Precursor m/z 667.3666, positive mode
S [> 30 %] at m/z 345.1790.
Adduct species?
[2M+Na]+
From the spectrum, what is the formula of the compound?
C17H26N2O4
Which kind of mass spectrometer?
Bruker timsTOF Pro 2
Collision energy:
20 eV
CCS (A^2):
250.8
